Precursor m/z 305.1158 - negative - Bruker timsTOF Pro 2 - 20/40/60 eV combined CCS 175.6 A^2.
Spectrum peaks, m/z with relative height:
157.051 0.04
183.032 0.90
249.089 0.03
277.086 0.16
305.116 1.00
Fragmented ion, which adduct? [M-H]-. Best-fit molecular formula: C16H14N6O. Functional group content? amide, nitrile, benzene ring, imidazole. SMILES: CCn1c(NC(=O)c2cnc(C)cn2)nc2cc(C#N)ccc21. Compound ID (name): N-(5-cyano-1-ethyl-1H-1,3-benzodiazol-2-yl)-5-methylpyrazine-2-carboxamide.
